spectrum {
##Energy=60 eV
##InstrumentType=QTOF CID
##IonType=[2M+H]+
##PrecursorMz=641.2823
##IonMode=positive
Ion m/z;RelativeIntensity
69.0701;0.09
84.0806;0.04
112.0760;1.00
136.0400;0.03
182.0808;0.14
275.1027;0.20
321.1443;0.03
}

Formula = C16H20N2O5
Fragments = 275.1027 C14H15N2O4+, 182.0808 C9H12NO3+, 136.0400 C7H6NO2+, 112.0760 C6H10NO+, 84.0806 C5H10N+, 69.0701 C5H9+
Smiles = CCOC(=O)c1cc(NC(=O)C2CCCCC(=O)N2)ccc1O
